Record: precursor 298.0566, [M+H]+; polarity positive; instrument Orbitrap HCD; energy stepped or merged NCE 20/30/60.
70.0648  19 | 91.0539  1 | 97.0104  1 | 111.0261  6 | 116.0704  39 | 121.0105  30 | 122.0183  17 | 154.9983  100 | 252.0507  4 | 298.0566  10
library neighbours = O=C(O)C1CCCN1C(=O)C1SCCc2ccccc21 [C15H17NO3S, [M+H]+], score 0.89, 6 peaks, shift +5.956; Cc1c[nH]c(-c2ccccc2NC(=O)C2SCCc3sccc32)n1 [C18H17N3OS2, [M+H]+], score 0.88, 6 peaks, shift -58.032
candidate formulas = C13H15NO3S2 (0.0 ppm), C7H14F3NO6S (-0.2 ppm), C15H14Cl2FN (+2.0 ppm), C13H10ClF2N3O (+4.3 ppm), C12H10F2N3O2P (+4.9 ppm); 26 CHNOPSFCl formulas within 5 ppm
formula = C13H15NO3S2
fragments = 154.9983 C7H7S2+, 122.0183 C7H6S+, 121.0105 C7H5S+, 116.0704 C5H10NO2+, 70.0648 C4H8N+
groups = carboxylic acid, amide, thioether, pyrrolidine, thiophene
smiles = O=C(O)C1CCCN1C(=O)C1SCCc2sccc21
